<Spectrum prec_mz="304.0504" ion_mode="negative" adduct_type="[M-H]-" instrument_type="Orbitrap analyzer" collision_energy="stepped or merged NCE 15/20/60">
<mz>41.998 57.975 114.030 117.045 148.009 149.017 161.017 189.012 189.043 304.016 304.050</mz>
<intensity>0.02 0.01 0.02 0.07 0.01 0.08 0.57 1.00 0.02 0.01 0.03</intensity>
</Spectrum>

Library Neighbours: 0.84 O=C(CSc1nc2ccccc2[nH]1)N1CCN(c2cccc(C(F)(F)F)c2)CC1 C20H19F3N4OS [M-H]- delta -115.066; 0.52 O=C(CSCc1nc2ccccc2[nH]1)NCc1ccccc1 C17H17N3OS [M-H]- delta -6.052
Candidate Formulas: C10H13F2N5S2 (-1.2 ppm), C12H11N5O3S (-1.9 ppm), C6H14Cl2FN7O2 (+2.2 ppm), C14H12ClN3O3 (+3.1 ppm), C7H14F2N3O6P (-3.8 ppm); 28 CHNOPSFCl formulas within 5 ppm
Formula: C12H11N5O3S
Fragments: 189.012 C9H5N2OS-; 161.017 C8H5N2S-; 149.017 C7H5N2S-; 117.045 C7H5N2-
Diagnostic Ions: 41.998 = cyanate
Rdbe: 10
Smiles: n1onc(OC)c1NC(=O)CSc1nc2ccccc2[nH]1
